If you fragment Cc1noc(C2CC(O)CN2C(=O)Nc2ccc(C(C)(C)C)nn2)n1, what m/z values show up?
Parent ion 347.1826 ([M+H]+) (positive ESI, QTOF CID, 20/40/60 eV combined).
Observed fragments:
- Tall: 178.098
- Medium: 86.060; 163.075; 170.093
- Short: 148.051; 347.182
Collision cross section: 187.2
